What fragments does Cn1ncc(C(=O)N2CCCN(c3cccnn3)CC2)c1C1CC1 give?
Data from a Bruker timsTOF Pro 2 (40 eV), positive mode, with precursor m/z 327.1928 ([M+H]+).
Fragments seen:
over 30%: 121.077 [C7H9N2+], 149.072 [C8H9N2O+]
5 to 30%: 80.050 [C5H6N+], 94.066 [C6H8N+]
up to 5%: 93.057 [C6H7N+], 105.046 [C6H5N2+], 106.053 [C6H6N2+]
